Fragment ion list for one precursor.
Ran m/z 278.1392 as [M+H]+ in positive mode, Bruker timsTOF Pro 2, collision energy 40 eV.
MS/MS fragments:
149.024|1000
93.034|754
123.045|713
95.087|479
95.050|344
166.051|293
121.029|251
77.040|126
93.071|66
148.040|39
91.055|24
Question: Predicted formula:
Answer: C15H19NO4
Question: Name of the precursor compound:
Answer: N-[(1r,4r)-4-(hydroxymethyl)cyclohexyl]-1,3-dioxaindane-5-carboxamide
Question: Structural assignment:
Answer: O=C(NC1CCC(CO)CC1)c1ccc2c(c1)OCO2
